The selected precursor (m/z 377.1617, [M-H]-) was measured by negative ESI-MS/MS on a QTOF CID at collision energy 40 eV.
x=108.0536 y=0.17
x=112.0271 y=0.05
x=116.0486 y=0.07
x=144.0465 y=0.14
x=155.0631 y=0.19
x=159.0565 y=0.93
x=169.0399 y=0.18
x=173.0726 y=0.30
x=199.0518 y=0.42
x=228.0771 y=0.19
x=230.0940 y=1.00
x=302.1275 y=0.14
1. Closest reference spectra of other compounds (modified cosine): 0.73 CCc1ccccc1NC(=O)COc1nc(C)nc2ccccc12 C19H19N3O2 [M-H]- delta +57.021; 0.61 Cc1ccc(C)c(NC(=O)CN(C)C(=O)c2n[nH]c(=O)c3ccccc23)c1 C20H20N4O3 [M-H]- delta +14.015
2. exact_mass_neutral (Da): 378.1692
3. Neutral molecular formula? C21H22N4O3
4. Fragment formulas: 230.0940 C12H12N3O2-; 199.0518 C11H7N2O2-; 173.0726 C10H9N2O-; 159.0565 C9H7N2O-; 155.0631 C10H7N2-
5. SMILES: CNC(=O)CN(Cc1ccccc1)C(=O)CNC(=O)c1cccc2[nH]ccc12
